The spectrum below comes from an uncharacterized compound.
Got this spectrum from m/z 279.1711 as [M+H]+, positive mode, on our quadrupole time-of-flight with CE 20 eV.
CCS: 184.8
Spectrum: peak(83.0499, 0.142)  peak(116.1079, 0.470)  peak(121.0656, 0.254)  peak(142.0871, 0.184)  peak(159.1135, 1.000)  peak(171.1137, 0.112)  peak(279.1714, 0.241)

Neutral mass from [M+H]+: 279.1711 - 1.0073 = 278.1638 Da.
With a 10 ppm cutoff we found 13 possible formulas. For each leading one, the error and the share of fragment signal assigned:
C12H23FN2O4 -1.3 ppm, 88%
C15H22N2O3 +2.8 ppm, 100%
C9H23N6O2P +6.5 ppm, 88%
C8H19FN8O2 +8.4 ppm, 88%
The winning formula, C15H22N2O3, shows a +2.8 ppm deviation and RDBE 6.
The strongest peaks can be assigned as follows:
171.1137 C8H15N2O2+, loss of C7H8O
159.1135 C7H15N2O2+, loss of C8H8O
142.0871 C7H12NO2+, loss of C8H11NO
121.0656 C8H9O+, loss of C7H14N2O2
116.1079 C6H14NO+, loss of C9H9NO2
83.0499 C5H7O+, loss of C10H16N2O2
Our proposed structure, Cc1ccccc1OCCCN1CCOC(C(N)=O)C1, matches the formula C15H22N2O3.
